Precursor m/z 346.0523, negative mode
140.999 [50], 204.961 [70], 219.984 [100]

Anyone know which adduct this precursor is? [M-H]-. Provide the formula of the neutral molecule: C14H18ClNO5S. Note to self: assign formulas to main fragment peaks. 219.984 C7H7ClNO3S-. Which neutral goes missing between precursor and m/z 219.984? C7H10O2. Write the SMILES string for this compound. COc1ccc(S(=O)(=O)NCC2(C(=O)O)CCCC2)cc1Cl. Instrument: Bruker timsTOF Pro 2. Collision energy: 40 eV. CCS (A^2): 178.8.
